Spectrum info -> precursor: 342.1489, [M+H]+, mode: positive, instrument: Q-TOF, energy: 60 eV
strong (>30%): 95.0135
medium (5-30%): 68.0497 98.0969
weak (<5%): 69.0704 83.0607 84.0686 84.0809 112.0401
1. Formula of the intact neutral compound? C15H23N3O4S
2. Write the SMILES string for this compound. CC1CCN(S(=O)(=O)N2CCN(C(=O)c3ccco3)CC2)CC1
3. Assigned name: 1-(furan-2-carbonyl)-4-[(4-methylpiperidin-1-yl)sulfonyl]piperazine
